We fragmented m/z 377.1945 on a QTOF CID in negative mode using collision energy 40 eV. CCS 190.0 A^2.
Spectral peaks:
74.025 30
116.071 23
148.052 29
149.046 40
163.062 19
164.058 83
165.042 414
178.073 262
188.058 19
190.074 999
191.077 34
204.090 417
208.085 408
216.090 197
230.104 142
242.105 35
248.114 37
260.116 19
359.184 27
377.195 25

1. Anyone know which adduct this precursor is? [M-H]-
2. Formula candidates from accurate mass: C17H26N6O4 (+0.6 ppm), C18H22N10 (-2.9 ppm), C15H31N4O5P (-3.8 ppm), C16H29F2N4O2P (+5.7 ppm), C12H24F2N10O2 (-9.0 ppm); 52 CHNOPSFCl formulas within 10 ppm
3. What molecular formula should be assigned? C17H26N6O4
4. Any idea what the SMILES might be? CC(C)OCC(=O)NCC1(C)CN(c2nc3c(cnn3C)c(=O)[nH]2)CCO1
